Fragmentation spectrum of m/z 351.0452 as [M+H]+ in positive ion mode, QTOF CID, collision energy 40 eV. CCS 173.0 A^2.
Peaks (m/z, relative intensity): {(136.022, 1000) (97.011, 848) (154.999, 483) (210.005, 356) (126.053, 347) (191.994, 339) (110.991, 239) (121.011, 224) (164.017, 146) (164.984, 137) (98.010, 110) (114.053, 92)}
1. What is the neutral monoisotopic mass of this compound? 350.0371
2. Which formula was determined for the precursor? C13H14F3N2O2S2+
3. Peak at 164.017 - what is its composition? C8H6NOS+
4. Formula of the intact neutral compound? C13H13F3N2O2S2
5. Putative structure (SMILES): CN(CC(F)(F)F)C(=O)CSCc1cc(-c2cccs2)on1
6. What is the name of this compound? N-methyl-2-({[5-(thiophen-2-yl)-1,2-oxazol-3-yl]methyl}sulfanyl)-N-(2,2,2-trifluoroethyl)acetamide
